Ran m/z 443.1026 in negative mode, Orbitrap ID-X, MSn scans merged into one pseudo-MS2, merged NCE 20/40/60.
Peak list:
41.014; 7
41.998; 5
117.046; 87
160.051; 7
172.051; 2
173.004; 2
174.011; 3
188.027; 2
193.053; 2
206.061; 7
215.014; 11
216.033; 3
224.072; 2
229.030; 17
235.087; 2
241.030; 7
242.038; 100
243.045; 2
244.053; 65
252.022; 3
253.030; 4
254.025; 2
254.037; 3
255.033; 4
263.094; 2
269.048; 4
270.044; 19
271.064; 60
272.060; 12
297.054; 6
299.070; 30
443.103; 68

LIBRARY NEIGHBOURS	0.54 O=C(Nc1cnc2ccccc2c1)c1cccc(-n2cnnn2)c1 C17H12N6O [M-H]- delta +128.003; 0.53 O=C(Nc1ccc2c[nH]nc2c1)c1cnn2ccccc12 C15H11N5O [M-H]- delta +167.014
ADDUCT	[M-H]-
CANDIDATE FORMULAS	C23H17ClN6O2 (-0.6 ppm), C11H26ClFN4O9S (+1.3 ppm), C13H24Cl2FN8O2P (-5.0 ppm); 165 CHNOPSFCl formulas within 5 ppm
FORMULA	C23H17ClN6O2
FRAGMENTS	299.070 C15H12ClN4O-; 271.064 C15H12ClN2O-; 117.046 C7H5N2-
DIAGNOSTIC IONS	41.998 = cyanate
GROUPS	amide, benzene ring, imidazole, pyrazole, pyrimidine, aryl chloride
SMILES	O=C(c1ccc2nc[nH]c2c1)N1CCc2c(nc3cc(-c4ccccc4Cl)[nH]n3c2=O)C1
